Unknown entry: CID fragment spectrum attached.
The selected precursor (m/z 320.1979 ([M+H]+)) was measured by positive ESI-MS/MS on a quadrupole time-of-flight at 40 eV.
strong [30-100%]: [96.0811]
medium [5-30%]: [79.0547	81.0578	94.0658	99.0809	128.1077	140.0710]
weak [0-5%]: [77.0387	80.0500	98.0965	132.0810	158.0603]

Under [M+H]+, neutral M equals 320.1979 - 1.0073 = 319.1906 Da.
Formula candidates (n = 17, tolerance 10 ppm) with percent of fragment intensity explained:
C10H25N9OS +1.1 ppm, 97%
C17H25N3O3 +3.2 ppm, 100%
C11H26N7O2P +6.5 ppm, 97%
Result: C17H25N3O3 explains the most MS/MS signal at +3.2 ppm, RDBE 7.
Top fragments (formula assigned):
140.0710 C7H10NO2+, loss of C10H16N2O
128.1077 C7H14NO+, loss of C10H12N2O2
99.0809 C6H11O+, loss of C11H15N3O2
98.0965 C6H12N+, loss of C11H14N2O3
96.0811 C6H10N+, loss of C11H16N2O3
94.0658 C6H8N+, loss of C11H18N2O3
81.0578 C5H7N+, loss of C12H19N2O3
80.0500 C5H6N+, loss of C12H20N2O3
79.0547 C6H7+, loss of C11H19N3O3
The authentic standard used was N-[(1R,2R)-1-amino-2,3-dihydro-1H-inden-2-yl]-4-hydroxy-4-(methoxymethyl)piperidine-1-carboxamide, C17H25N3O3, SMILES C1c2ccccc2C(N)C1NC(=O)N1CCC(O)(COC)CC1.
